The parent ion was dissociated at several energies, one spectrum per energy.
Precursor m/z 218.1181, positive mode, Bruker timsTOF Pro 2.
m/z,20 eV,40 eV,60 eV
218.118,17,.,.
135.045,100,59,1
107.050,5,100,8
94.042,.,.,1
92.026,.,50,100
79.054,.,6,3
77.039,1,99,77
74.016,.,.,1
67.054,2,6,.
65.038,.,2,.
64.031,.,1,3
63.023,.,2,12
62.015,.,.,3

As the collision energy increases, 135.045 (C8H7O2+) gives way to 92.026 (C6H4O+) as the dominant ion.
Which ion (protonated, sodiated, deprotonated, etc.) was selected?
[M+H-CH3OH]+
Which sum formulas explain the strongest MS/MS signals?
135.045 C8H7O2+; 107.050 C7H7O+; 92.026 C6H4O+; 77.039 C6H5+; 63.023 C5H3+
Give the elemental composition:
C14H19NO3
Please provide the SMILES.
C1CC1C(CNC(=O)c1cccc(OC)c1)OC
